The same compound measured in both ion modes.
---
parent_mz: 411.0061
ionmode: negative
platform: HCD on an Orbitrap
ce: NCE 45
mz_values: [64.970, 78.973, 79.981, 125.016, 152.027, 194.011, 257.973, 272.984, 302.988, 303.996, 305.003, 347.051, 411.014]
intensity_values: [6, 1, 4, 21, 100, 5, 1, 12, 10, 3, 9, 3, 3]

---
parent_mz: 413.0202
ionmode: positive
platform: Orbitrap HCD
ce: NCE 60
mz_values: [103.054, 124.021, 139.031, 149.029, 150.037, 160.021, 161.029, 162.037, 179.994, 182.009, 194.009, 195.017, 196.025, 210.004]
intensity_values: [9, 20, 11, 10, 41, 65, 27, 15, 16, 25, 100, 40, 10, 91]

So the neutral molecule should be 412.0134 from 411.0061 as [M-H]-, 412.0129 from 413.0202 as [M+H]+.
Question: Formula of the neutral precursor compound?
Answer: C17H17ClN2O2S3
Question: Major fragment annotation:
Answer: from the [M-H]- precursor, 194.011 C9H8NS2-; 152.027 C8H7ClN-; 125.016 C7H6Cl-; 79.981 H2NO2S-; 64.970 HO2S-
Question: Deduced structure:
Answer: c1(C)sc(-c2nc(C)cs2)cc1S(=O)(=O)NCCc1ccc(Cl)cc1
Question: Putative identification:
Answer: N-[2-(4-chlorophenyl)ethyl]-2-methyl-5-(4-methyl-1,3-thiazol-2-yl)thiophene-3-sulfonamide
